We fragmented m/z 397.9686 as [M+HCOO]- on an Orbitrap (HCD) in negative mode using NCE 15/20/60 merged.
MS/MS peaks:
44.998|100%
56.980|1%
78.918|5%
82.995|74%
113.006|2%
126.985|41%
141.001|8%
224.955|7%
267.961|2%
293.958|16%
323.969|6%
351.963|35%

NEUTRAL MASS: 352.9721
FORMULA: C14H12BrNO3S
PRECURSOR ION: C15H13BrNO5S-
FRAGMENTS: 351.963 C14H11BrNO3S-; 141.001 C6H5O2S-; 126.985 C5H3O2S-; 82.995 C4H3S-; 44.998 CHO2-
DIAGNOSTIC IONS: 78.918 = bromide
SMILES: Brc1ccc(CNC(=O)COC(=O)c2ccsc2)cc1
